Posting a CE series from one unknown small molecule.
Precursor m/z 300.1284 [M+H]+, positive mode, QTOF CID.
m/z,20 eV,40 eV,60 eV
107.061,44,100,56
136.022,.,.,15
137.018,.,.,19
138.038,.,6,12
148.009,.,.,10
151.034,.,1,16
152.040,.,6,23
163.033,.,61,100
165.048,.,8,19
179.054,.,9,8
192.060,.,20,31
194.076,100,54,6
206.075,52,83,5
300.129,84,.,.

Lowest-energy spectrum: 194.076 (C9H12N3S+) on top. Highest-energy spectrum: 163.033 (C8H7N2S+) on top.
Suggest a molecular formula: C15H17N5S
Inferred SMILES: Cc1sc2ncnc(N(C)CCc3cnccn3)c2c1C
